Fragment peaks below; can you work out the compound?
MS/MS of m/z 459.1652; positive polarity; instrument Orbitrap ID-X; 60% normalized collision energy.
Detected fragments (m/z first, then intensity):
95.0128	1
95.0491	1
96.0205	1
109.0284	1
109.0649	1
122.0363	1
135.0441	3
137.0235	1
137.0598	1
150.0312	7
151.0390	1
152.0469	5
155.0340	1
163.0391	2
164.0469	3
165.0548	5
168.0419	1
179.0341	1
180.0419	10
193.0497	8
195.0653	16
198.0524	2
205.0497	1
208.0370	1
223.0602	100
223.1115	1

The [M+H]+ assignment implies a neutral mass of 459.1652 - 1.0073 = 458.1579 Da.
Searched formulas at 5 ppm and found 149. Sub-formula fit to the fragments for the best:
C19H23N8O4P -0.1 ppm, 100%
C20H22F4N4O4 +0.4 ppm, 100%
C24H26O9 +0.5 ppm, 100%
C17H26N6O7S -1.0 ppm, 100%
Fragment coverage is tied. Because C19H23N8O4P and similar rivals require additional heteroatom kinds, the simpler C24H26O9 is chosen (+0.5 ppm; RDBE 12).
So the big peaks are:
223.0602 C11H11O5+, loss of C13H16O4
195.0653 C10H11O4+, loss of C14H16O5
193.0497 C10H9O4+, loss of C14H18O5
180.0419 C9H8O4+, loss of C15H19O5
165.0548 C9H9O3+, loss of C15H18O6
152.0469 C8H8O3+, loss of C16H19O6
150.0312 C8H6O3+, loss of C16H21O6
Cleaved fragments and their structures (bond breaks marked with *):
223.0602 *C(=O)c1c(OC)cc(OC)cc1C(=O)OC
195.0653 *c1c(OC)cc(OC)cc1C(=O)OC
193.0497 *c1c(OC)cc(OC)cc1C(=O)OC
Chemical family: Benzophenones
The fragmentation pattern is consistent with c1(O)c(C(=O)c2c(OC)cc(OC)cc2C(=O)OC)c(OC)cc2c1C1CCCC(C)(O2)O1, formula C24H26O9.
